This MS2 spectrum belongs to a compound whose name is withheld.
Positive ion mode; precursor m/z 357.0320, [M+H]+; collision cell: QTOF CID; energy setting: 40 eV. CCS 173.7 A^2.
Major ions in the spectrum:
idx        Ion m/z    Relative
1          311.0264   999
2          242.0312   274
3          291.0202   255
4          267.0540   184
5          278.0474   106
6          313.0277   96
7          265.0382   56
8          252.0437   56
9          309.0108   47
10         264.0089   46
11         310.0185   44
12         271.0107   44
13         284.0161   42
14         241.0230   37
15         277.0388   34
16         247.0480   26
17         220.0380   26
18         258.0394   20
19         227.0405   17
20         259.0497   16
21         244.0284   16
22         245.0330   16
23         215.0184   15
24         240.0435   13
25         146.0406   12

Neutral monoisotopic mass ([M+H]+): 357.0320 - 1.0073 = 356.0247 Da
Accurate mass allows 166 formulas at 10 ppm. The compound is C15H8F4N2O2S (+1.3 ppm, 11 rings plus double bonds).
Fragment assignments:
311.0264 C14H7F4N2S+, loss of formic acid (or H2O + CO) (CH2O2)
309.0108 C14H5F4N2S+, loss of CH4O2
291.0202 C14H6F3N2S+, loss of CH3FO2
267.0540 C13H7F4N2+, loss of C2H2O2S
265.0382 C13H5F4N2+, loss of C2H4O2S
264.0089 C13H5F3NS+, loss of C2H4FNO2
242.0312 C13H7FN2S+, loss of C2H2F3O2
For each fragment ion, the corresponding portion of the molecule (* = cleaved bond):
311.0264 *CSc1nc(-c2ccc(F)cc2)cc(C(F)(F)F)c1C#N
309.0108 *CSc1nc(-c2ccc(F)cc2)cc(C(F)(F)F)c1C#N
267.0540 *c1nc(-c2ccc(F)cc2)cc(C(F)(F)F)c1C#N
265.0382 *c1nc(-c2ccc(F)cc2)cc(C(F)(F)F)c1C#N
Hence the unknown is S(CC(=O)O)c1nc(-c2ccc(F)cc2)cc(C(F)(F)F)c1C#N, corresponding to C15H8F4N2O2S.
